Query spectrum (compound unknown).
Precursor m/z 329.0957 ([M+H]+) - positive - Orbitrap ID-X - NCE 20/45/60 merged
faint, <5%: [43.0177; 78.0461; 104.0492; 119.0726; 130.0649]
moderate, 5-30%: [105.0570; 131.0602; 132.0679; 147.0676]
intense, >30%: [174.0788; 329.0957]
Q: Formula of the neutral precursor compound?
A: C17H16N2O3S
Q: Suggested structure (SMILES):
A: Cc1ncc(-c2ccc(NS(=O)(=O)c3ccccc3C)cc2)o1
